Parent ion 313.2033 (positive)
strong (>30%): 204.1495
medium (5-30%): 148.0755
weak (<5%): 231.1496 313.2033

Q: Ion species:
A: [M+H]+
Q: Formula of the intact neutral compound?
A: C18H24N4O
Q: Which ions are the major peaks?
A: 204.1495 C12H18N3+; 148.0755 C9H10NO+
Q: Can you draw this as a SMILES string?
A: Cc1cc(C)nc(N2CCC(COc3ncccc3C)CC2)n1
Q: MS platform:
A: Orbitrap ID-X
Q: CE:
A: NCE 20%
